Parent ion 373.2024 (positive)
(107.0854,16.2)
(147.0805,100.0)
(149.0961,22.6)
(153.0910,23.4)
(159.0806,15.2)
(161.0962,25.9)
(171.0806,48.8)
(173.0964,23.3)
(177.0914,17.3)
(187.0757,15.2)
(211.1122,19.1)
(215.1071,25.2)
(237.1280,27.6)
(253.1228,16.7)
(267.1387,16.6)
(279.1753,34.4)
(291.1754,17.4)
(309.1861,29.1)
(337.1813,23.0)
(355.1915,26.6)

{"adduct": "[M+H]+", "candidate_formulas": "C13H30FN4O5P (+3.6 ppm), C22H28O5 (+3.9 ppm), C20H30F2O2S (+4.5 ppm); 34 CHNOPSFCl formulas within 5 ppm", "formula": "C22H28O5", "fragments": "355.1915 C22H27O4+, 309.1861 C21H25O2+, 279.1753 C20H23O+, 237.1280 C17H17O+, 215.1071 C14H15O2+, 171.0806 C12H11O+, 161.0962 C11H13O+, 147.0805 C10H11O+", "instrument": "Orbitrap ID-X", "collision_energy": "NCE 20"}
